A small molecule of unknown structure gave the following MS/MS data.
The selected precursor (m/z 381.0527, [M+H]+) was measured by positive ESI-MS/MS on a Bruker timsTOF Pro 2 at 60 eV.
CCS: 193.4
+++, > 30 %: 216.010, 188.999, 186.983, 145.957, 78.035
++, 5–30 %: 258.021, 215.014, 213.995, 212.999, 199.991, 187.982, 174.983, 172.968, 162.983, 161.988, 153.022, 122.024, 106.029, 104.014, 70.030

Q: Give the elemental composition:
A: C16H14Cl2N4O3
Q: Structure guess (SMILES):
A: C1CN(c2ncc(Cl)cc2Cl)CCN1C(=O)c1ccc(C(=O)O)nc1
Q: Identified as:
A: 5-[4-(3,5-dichloropyridin-2-yl)piperazine-1-carbonyl]pyridine-2-carboxylic acid
